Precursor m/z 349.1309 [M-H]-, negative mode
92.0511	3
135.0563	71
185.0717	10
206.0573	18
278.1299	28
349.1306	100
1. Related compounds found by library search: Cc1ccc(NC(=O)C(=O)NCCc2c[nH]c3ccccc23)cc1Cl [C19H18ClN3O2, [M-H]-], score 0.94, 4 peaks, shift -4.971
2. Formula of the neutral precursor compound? C19H18N4O3
3. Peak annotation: 278.1299 C17H16N3O-; 206.0573 C9H8N3O3-; 185.0717 C11H9N2O-; 135.0563 C7H7N2O-
4. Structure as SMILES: NC(=O)c1ccc(NC(=O)C(=O)NCCc2c[nH]c3ccccc23)cc1
5. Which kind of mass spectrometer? Bruker timsTOF Pro 2
6. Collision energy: 20 eV
7. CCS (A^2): 190.0
